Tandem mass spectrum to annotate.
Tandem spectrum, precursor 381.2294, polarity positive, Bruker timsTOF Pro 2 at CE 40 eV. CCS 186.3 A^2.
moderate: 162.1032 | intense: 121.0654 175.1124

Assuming [M+H]+, subtracting the adduct gives 381.2294 - 1.0073 = 380.2221 Da for the neutral.
44 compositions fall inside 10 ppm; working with C22H28N4O2 (+2.4 ppm; RDBE 11).
Working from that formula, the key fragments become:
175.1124 C12H15O+, loss of C10H14N4O
162.1032 C9H12N3+, loss of C13H17NO2
121.0654 C8H9O+, loss of C14H20N4O
Q: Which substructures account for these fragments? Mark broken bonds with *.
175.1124 *C1(c2ccc(OC)cc2)CCCC1
162.1032 *C1CCCN(c2ncccn2)C1
The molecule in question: 1-(4-methoxyphenyl)-N-[1-(pyrimidin-2-yl)piperidin-3-yl]cyclopentane-1-carboxamide (C22H28N4O2), SMILES COc1ccc(C2(C(=O)NC3CCCN(c4ncccn4)C3)CCCC2)cc1.
Stereochemistry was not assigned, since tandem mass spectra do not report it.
